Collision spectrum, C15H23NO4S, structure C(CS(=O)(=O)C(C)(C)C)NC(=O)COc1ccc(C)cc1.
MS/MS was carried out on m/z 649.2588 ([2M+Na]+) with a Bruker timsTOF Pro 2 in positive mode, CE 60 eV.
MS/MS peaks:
- high (30-100%): 280.062
- mid (5-30%): 336.124, 85.065, 143.047
- low (0-5%): 113.998
